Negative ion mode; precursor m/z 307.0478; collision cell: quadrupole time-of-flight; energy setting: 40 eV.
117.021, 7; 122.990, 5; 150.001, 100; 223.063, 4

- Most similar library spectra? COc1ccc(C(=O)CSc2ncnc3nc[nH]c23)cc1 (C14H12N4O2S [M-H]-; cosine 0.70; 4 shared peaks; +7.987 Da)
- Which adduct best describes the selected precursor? [M-H]-
- From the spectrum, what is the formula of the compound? C13H10F2N4OS
- Canonical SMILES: c1cc(CSc2ncnc3[nH]cnc23)ccc1OC(F)F
- What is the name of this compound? 6-({[4-(difluoromethoxy)phenyl]methyl}sulfanyl)-9H-purine
